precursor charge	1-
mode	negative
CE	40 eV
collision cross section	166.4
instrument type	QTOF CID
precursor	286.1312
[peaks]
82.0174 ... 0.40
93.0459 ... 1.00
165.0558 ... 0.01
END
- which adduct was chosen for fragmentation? [M-H]-
- Which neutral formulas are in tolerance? C14H17N5O2 (+0.9 ppm), C9H20F3N5S (-2.4 ppm), C11H21ClF3N3 (+3.0 ppm), C11H18FN5O3 (-3.1 ppm); 19 CHNOPSFCl formulas within 10 ppm
- What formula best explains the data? C14H17N5O2
- Report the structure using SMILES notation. Cc1ncncc1C(=O)NC1CCCC1Oc1cn[nH]c1
